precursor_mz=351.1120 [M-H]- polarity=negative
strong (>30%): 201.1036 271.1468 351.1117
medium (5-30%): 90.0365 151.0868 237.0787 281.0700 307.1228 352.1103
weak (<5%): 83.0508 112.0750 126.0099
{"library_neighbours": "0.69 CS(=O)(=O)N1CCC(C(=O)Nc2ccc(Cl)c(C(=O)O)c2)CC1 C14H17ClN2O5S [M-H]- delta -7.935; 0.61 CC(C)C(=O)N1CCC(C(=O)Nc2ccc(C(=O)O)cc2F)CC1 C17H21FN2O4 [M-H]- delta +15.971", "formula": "C17H21ClN2O4", "fragments": "307.1228 C16H20ClN2O2-; 281.0700 C13H14ClN2O3-; 271.1468 C16H19N2O2-; 201.1036 C12H13N2O-; 151.0868 C8H11N2O-", "smiles": "CCCC(=O)N1CCCC(C(=O)Nc2ccc(Cl)c(C(=O)O)c2)C1", "instrument": "Bruker timsTOF Pro 2", "collision_energy": "20/40/60 eV combined", "ccs": "187.2"}
